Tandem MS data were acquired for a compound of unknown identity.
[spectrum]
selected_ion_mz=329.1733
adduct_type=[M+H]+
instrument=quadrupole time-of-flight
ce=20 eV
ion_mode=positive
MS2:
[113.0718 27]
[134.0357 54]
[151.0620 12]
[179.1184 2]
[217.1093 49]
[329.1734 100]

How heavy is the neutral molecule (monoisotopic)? 328.1648. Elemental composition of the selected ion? C16H21N6O2+. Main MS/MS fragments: 217.1093 C11H13N4O+; 151.0620 C6H7N4O+; 134.0357 C6H4N3O+; 113.0718 C5H9N2O+. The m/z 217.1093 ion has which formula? C11H13N4O+. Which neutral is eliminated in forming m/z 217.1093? C5H8N2O. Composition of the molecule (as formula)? C16H20N6O2. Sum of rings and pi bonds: 10. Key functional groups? amide; nitrile; pyrazole. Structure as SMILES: CCn1cc(OC2CCCC2NC(=O)c2cnn(C)c2C#N)cn1.
